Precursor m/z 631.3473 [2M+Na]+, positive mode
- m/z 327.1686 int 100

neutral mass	304.1787
formula	C17H24N2O3
fragments	327.1686 C17H24N2NaO3+
rdbe	7
instrument	Bruker timsTOF Pro 2
collision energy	40 eV
ccs	255.8
